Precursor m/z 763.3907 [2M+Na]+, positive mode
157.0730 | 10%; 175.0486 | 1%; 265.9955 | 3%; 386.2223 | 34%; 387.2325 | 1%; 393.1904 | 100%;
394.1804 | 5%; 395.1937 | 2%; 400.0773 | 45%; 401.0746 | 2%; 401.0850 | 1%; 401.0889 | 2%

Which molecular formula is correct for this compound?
C20H26N4O3
Peak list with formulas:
393.1904 C20H26N4NaO3+; 157.0730 C8H10N2Na+
What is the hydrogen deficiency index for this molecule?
10
Which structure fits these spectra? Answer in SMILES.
CCCCC(Nc1ccc2c(c1)CCCC(=O)N2)C(=O)Nc1cc(C)on1
MS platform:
Bruker timsTOF Pro 2
Collision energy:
20/40/60 eV combined
Collision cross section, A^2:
285.6
